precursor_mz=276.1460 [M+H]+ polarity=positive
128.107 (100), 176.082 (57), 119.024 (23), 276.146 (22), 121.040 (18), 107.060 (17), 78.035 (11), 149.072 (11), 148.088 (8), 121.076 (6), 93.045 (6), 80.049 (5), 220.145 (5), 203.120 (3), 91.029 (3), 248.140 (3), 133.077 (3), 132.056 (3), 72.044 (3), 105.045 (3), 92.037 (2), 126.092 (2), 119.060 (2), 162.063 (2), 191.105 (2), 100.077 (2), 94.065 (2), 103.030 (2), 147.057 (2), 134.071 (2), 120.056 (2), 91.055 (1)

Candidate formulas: C13H17N5O2 (+1.8 ppm), C10H18FN5O3 (-2.3 ppm), C13H25NOS2 (+3.5 ppm), C11H22N3O3P (-4.2 ppm); 11 CHNOPSFCl formulas within 10 ppm. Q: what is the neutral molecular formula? C13H17N5O2. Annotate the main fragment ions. 128.107 C7H14NO+, 80.049 C5H6N+, 78.035 C5H4N+. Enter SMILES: CCC1(C)CN(C(=O)c2ccc3nnnn3c2)CCO1. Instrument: Bruker timsTOF Pro 2. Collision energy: stepped 20/40/60 eV. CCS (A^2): 169.3.
